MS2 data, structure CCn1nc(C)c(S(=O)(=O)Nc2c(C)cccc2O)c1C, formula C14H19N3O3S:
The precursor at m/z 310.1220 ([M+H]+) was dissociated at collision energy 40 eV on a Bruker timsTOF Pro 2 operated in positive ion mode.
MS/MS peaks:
below 5%:
95.0620 [C5H7N2+], 108.0819 [C7H10N+], 161.0390, 171.0601 [C7H11N2OS+]
5-30%:
94.0657 [C6H8N+], 96.0688 [C5H8N2+], 109.0769 [C6H9N2+], 122.0608 [C7H8NO+], 123.0687 [C7H9NO+], 172.0673
above 30% of base peak:
97.0766 [C5H9N2+], 124.1004 [C7H12N2+], 125.1081 [C7H13N2+], 189.0701 [C7H13N2O2S+]
